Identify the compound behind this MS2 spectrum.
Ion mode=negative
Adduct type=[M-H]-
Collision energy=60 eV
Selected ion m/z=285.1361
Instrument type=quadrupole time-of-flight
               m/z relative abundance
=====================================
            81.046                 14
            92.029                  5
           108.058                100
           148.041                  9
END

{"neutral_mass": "286.1430", "precursor_ion": "C15H17N4O2-", "fragments": "148.041 C8H6NO2-; 108.058 C5H6N3-; 81.046 C4H5N2-", "formula": "C15H18N4O2", "rdbe": "9", "groups": "amide, methoxy, benzene ring", "smiles": "COc1cccc(C(=O)NCCNc2cncc(C)n2)c1", "name": "3-methoxy-N-{2-[(6-methylpyrazin-2-yl)amino]ethyl}benzamide"}
